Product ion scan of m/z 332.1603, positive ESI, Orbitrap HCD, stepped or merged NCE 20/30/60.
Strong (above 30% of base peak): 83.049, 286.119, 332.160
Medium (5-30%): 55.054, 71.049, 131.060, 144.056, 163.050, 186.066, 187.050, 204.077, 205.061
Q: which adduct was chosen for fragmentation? [M+H]+
Elemental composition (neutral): C17H21N3O4
Resolved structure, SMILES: C1OCCC(NC(=O)c2cccn3c(=O)cc(C)nc23)C1OCC
